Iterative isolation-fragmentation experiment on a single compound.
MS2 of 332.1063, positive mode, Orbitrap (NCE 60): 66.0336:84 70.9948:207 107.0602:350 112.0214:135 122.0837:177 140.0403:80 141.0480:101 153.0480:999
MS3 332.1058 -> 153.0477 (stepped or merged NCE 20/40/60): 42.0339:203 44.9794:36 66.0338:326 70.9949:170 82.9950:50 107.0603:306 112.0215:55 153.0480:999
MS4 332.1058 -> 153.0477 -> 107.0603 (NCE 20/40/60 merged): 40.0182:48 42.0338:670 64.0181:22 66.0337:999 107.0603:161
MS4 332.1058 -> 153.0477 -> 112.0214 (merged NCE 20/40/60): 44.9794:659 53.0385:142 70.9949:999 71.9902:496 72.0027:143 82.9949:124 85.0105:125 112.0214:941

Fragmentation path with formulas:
C16H18N3O3S+ -(C9H9NO3)-> C7H9N2S+ -(CH2S)-> C6H7N2+
C16H18N3O3S+ -(C9H9NO3)-> C7H9N2S+ -(C2H3N)-> C5H6NS+
- What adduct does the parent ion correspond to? [M+H]+
- Based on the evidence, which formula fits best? C16H17N3O3S
- Canonical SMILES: COC(=O)c1cccc(NC(=O)CSc2cc(C)nc(C)n2)c1
